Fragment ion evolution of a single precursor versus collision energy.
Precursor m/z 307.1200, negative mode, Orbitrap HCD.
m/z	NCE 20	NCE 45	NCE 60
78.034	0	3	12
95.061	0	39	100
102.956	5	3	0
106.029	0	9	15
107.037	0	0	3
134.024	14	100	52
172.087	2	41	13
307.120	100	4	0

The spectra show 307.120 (C17H15N4O2-) as the strongest signal at low energy, with 95.061 (C5H7N2-) taking its place at high energy.
Which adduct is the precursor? [M-H]-
Fragment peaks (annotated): 172.087 C10H10N3-, 106.029 C6H4NO-, 95.061 C5H7N2-, 78.034 C5H4N-
Proposed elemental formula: C17H16N4O2
SMILES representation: c1c(C)nn(-c2ccc(C(=O)Nc3ccc(O)cc3)cn2)c1C
What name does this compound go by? 6-(3,5-DIMETHYL-1H-PYRAZOL-1-YL)-N-(4-HYDROXYPHENYL)PYRIDINE-3-CARBOXAMIDE
